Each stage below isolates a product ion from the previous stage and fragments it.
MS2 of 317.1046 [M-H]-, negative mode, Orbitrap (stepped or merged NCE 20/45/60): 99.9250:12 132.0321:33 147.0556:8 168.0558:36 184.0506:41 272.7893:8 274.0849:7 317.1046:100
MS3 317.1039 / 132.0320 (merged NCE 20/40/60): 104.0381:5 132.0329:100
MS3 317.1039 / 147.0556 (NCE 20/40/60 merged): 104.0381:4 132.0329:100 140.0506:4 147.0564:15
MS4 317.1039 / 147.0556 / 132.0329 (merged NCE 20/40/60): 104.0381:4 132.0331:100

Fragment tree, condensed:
C18H13N4O2-, minus C11H9N2O gives C7H4N2O-
C18H13N4O2-, minus C10H6N2O gives C8H7N2O-, minus CH3 gives C7H4N2O-
FORMULA	C18H14N4O2
SMILES	COc1ccccc1-c1noc(-c2cc(-c3ccccc3)n[nH]2)n1
